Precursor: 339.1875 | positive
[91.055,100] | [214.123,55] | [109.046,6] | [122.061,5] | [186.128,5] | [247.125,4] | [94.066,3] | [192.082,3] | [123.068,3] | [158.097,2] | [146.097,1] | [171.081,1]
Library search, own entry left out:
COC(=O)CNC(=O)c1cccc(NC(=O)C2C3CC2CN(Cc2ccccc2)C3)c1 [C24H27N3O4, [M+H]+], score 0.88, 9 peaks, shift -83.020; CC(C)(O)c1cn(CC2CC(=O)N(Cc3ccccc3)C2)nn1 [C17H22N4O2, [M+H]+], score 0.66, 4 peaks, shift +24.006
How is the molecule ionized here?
[M+H]+
Formula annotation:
C21H23FN2O
Determine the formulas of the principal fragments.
247.125 C14H16FN2O+, 214.123 C14H16NO+, 122.061 C7H8NO+, 109.046 C7H6F+
Known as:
3-benzyl-N-[(3-fluorophenyl)methyl]-3-azabicyclo[3.1.1]heptane-6-carboxamide
Q: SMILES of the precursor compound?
c1ccccc1CN1CC2CC(C1)C2C(=O)NCc1cccc(F)c1
Instrument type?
Bruker timsTOF Pro 2
Which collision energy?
40 eV
Collision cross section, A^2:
183.8
